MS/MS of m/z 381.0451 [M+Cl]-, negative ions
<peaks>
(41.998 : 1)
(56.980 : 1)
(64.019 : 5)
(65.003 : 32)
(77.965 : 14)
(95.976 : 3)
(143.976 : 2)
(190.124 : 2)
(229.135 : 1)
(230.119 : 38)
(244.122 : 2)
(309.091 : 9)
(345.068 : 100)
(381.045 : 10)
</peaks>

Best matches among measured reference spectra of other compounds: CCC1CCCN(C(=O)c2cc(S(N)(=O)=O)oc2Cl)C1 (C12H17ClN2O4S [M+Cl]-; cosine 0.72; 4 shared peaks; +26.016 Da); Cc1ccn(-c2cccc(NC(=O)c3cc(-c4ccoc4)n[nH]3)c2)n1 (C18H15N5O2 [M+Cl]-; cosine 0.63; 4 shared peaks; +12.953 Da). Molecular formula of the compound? C14H19ClN2O4S. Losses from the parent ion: ClH (hydrogen chloride) to 345.068. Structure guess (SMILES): CC(NC(=O)c1cc(S(N)(=O)=O)c(Cl)o1)C1CC2CCC1C2. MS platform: Orbitrap ID-X. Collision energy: stepped or merged NCE 15/20/60.
